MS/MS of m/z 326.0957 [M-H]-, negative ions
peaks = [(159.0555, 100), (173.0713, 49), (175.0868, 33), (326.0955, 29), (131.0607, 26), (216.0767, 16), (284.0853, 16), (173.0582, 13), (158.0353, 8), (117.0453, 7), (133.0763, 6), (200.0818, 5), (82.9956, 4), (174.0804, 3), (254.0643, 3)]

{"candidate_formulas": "C10H20ClFN5O2P (+0.8 ppm), C10H19F5NO3P (+2.2 ppm), C9H16ClF2N7O2 (+2.4 ppm), C17H17N3O2S (-3.6 ppm), C10H22N3O5PS (+3.7 ppm); 29 CHNOPSFCl formulas within 5 ppm", "formula": "C17H17N3O2S", "smiles": "CC(=O)Nc1ccc(C2=NN(C(C)=O)C(c3cccs3)C2)cc1", "instrument": "Orbitrap ID-X", "collision_energy": "45% (normalized)"}
